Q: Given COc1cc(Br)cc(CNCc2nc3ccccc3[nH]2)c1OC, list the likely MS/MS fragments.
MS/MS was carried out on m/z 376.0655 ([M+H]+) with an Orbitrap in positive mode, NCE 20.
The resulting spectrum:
119.060,38.2%
131.060,15.2%
213.963,23.8%
216.986,5.0%
228.986,100.0%
246.012,6.0%
258.012,3.9%
279.113,3.1%
280.121,73.8%
359.039,11.0%
376.066,54.2%
